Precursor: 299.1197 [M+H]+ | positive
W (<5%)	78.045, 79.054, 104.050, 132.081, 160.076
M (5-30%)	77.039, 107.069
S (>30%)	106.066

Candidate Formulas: C11H23ClN2O3S (+2.1 ppm), C17H15FN2O2 (+2.2 ppm), C10H23N2O4PS (+2.7 ppm), C7H13F3N8O2 (+3.6 ppm); 36 CHNOPSFCl formulas within 10 ppm
Formula: C17H15FN2O2
Fragments: 160.076 C10H10NO+, 106.066 C7H8N+, 79.054 C6H7+, 77.039 C6H5+
Groups: amide, lactam, benzene ring, aryl fluoride
Smiles: C1C(=O)N(c2ccccc2)CC1C(=O)Nc1ccc(F)cc1
Name: N-(4-fluorophenyl)-5-oxo-1-phenylpyrrolidine-3-carboxamide
Instrument: Bruker timsTOF Pro 2
Collision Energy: 40 eV
Ccs: 171.9
